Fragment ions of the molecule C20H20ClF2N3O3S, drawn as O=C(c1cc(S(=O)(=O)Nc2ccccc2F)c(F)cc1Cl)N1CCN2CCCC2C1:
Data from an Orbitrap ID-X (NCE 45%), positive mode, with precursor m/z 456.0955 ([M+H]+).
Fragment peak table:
major [above 30% of base peak] at m/z 125.1073 [C7H13N2+]	239.0515	240.0029	269.0502	282.0940	329.9810 [C13H7ClF2NO3S+].
moderate [5-30%] at m/z 70.0650 [C4H8N+]	84.0806 [C5H10N+]	96.0807 [C6H10N+]	97.0760 [C5H9N2+]	108.0806 [C7H10N+]	111.0479	155.9775	270.0526	280.0773.
